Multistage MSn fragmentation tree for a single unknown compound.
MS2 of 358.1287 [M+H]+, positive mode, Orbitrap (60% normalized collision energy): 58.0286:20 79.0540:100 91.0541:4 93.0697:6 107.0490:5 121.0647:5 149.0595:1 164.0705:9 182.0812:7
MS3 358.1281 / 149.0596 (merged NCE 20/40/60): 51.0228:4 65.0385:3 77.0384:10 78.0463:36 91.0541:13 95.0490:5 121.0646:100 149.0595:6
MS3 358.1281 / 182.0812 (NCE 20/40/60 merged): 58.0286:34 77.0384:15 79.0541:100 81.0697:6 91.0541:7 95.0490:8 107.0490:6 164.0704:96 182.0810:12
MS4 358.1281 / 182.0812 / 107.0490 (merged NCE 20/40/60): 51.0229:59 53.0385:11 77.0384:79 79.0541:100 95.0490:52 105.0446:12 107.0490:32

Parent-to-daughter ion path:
C19H20NO6+, minus C10H11NO4 gives C9H9O2+
C19H20NO6+, minus C10H8O3 gives C9H12NO3+, minus C2H5NO2 gives C7H7O+
Assigned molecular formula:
C19H19NO6
Molecular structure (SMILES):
COc1ccc(C(=O)COC(=O)CN2C(=O)C3CC=CCC3C2=O)cc1
